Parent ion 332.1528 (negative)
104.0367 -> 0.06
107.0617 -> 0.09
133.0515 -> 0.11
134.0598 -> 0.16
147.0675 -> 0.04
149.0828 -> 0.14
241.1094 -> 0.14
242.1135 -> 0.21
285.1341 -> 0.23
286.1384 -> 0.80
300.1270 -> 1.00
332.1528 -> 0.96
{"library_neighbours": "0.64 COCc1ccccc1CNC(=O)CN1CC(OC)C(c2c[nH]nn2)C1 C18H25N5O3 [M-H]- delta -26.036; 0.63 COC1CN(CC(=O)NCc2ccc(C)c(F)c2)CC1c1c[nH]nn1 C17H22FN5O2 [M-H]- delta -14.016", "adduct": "[M-H]-", "neutral_mass": "333.1601", "candidate_formulas": "C16H20FN5O2 (-0.1 ppm), C13H21F2N5O3 (-3.5 ppm), C11H23N7O3S (+5.3 ppm); 34 CHNOPSFCl formulas within 10 ppm", "formula": "C16H20FN5O2", "rdbe": "9", "smiles": "COC1CN(CC(=O)NCc2ccccc2F)CC1c1c[nH]nn1", "name": "N-[(2-fluorophenyl)methyl]-2-[(3S,4S)-3-methoxy-4-(1H-1,2,3-triazol-4-yl)pyrrolidin-1-yl]acetamide", "instrument": "Bruker timsTOF Pro 2", "collision_energy": "stepped 20/40/60 eV", "ccs": "186.2"}
